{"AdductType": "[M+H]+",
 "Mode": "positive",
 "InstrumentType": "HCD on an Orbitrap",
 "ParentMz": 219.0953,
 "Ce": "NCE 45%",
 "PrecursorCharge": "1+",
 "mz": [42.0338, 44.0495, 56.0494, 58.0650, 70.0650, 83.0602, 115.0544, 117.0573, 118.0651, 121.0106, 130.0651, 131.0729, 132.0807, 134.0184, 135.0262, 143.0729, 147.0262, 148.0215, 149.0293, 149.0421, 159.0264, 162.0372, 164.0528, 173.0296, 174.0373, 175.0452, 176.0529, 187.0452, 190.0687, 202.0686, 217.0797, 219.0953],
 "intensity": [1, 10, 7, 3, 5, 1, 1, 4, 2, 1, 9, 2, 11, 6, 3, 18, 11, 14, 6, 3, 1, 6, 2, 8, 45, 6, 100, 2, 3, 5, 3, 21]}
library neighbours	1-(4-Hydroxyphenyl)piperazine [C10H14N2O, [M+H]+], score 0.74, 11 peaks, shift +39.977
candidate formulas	C6H13F3N2O3 (+0.9 ppm), C12H14N2S (+1.2 ppm), C11H16ClFO (+3.0 ppm), C10H16FO2P (+3.8 ppm), C9H15FN2OS (-4.1 ppm)
formula	C12H14N2S
fragments	176.0529 C10H10NS+; 174.0373 C10H8NS+; 148.0215 C8H6NS+
groups	secondary amine, aniline nitrogen, benzene ring, piperazine, thiophene
smiles	c1cc(N2CCNCC2)c2ccsc2c1
